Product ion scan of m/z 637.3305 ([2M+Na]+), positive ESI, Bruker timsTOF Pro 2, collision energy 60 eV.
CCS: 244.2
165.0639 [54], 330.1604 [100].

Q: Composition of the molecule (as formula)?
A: C16H22FN3O2
Q: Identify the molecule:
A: 3-({cyclopropyl[(2-fluorophenyl)methyl]carbamoyl}amino)-N,N-dimethylpropanamide
Q: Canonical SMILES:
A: CN(C)C(=O)CCNC(=O)N(Cc1ccccc1F)C1CC1
